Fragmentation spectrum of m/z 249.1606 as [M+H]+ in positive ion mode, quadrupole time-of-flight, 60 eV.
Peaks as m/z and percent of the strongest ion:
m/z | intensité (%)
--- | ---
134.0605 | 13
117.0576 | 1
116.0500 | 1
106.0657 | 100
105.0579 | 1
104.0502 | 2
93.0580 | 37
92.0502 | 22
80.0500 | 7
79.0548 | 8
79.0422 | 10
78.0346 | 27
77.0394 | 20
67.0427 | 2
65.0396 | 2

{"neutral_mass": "248.1525", "formula": "C14H20N2O2", "rdbe": "6", "groups": "amide, pyridine, morpholine", "smiles": "CCC1CN(C(=O)CCc2cccnc2)CCO1"}
